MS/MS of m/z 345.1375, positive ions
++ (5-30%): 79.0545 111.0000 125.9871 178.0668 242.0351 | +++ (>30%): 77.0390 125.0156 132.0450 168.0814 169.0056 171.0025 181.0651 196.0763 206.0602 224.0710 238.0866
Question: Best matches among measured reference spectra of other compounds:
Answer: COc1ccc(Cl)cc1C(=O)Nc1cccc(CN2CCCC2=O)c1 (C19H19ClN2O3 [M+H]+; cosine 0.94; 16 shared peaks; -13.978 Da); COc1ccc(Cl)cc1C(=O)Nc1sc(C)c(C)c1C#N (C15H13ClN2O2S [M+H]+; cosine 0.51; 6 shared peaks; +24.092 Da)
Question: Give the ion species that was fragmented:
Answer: [M+H]+
Question: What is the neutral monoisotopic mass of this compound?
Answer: 344.1292
Question: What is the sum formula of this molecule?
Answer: C19H21ClN2O2
Question: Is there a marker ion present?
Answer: 125.0156 = chlorobenzyl; 77.0390 = phenyl
Question: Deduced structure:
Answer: COc1ccc(Cl)cc1C(=O)Nc1cccc(CN2CCCC2)c1
Question: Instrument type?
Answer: Bruker timsTOF Pro 2
Question: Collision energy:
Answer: 60 eV
Question: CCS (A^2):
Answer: 189.8
